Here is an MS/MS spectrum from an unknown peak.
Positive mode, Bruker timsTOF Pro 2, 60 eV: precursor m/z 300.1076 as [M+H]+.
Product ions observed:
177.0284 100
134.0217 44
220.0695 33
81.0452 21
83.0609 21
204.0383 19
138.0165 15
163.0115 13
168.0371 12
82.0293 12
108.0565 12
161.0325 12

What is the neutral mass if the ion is [M+H]+? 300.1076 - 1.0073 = 299.1003 Da.
Elemental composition C12H12F3N5O (+3.1 ppm, RDBE 8), picked from 33 formulas within 10 ppm.
Top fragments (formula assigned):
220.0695 C8H9F3N3O+, loss of C4H4N2
204.0383 C7H5F3N3O+, loss of C5H8N2
177.0284 C6H4F3N2O+, loss of C6H9N3
168.0371 C7H4F2N3+, loss of C5H9FN2O
163.0115 C5H2F3N2O+, loss of C7H11N3
161.0325 C6H4F3N2+, loss of C6H9N3O
83.0609 C4H7N2+, loss of C8H6F3N3O
81.0452 C4H5N2+, loss of C8H8F3N3O
Here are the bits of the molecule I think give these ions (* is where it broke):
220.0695 *CN(C)c1nc(OC)cc(C(F)(F)F)n1
204.0383 *N(C)c1nc(OC)cc(C(F)(F)F)n1
177.0284 *c1nc(OC)cc(C(F)(F)F)n1
163.0115 *Oc1cc(C(F)(F)F)nc(*)n1
Answer: C12H12F3N5O, COc1cc(C(F)(F)F)nc(N(C)Cc2ncccn2)n1
